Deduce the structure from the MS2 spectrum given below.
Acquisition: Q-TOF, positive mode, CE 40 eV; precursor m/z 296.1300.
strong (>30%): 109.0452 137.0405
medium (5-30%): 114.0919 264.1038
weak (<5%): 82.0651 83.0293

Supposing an [M+H]+ ion, M works out to 296.1300 - 1.0073 = 295.1227 Da.
Of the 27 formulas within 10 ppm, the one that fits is C15H18FNO4 (+2.5 ppm, RDBE 7).
Product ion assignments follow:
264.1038 C14H15FNO3+, loss of methanol (CH4O)
137.0405 C8H6FO+, loss of C7H13NO3
114.0919 C6H12NO+, loss of C9H7FO3
109.0452 C7H6F+, loss of C8H13NO4; fluorobenzyl
82.0651 C5H8N+, loss of C10H11FO4
Result: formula C15H18FNO4, SMILES COCC1(C(=O)O)CCCN1C(=O)c1cc(F)ccc1C
